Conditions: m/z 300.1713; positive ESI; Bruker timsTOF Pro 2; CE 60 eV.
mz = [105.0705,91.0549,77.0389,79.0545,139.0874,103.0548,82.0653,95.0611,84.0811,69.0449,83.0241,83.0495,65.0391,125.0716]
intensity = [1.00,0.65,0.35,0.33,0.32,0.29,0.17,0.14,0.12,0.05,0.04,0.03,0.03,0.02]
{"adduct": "[M+H]+", "candidate_formulas": "C17H21N3O2 (+2.2 ppm), C9H25N5O4S (+4.3 ppm), C12H21F4N3O (+6.5 ppm), C12H27FNO4P (-7.2 ppm), C10H18FN9O (+7.3 ppm); 22 CHNOPSFCl formulas within 10 ppm", "formula": "C17H21N3O2", "fragments": "105.0705 C8H9+; 91.0549 C7H7+; 77.0389 C6H5+", "smiles": "Cc1noc(C2CCCN(C(=O)CCc3ccccc3)C2)n1", "name": "1-[3-(3-methyl-1,2,4-oxadiazol-5-yl)piperidin-1-yl]-3-phenylpropan-1-one"}
